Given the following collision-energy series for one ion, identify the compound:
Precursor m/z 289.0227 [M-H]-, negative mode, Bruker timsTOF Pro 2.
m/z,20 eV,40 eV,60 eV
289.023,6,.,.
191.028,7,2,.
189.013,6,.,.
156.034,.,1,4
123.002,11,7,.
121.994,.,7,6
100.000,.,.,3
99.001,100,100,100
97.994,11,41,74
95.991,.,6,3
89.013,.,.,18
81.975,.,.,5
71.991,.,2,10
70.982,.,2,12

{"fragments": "123.002 C5H3N2S-; 99.001 C3H3N2S-; 97.994 C3H2N2S-", "formula": "C12H10N4OS2", "smiles": "C1CC(Sc2ncc[nH]2)C(=O)N1c1sccc1C#N"}
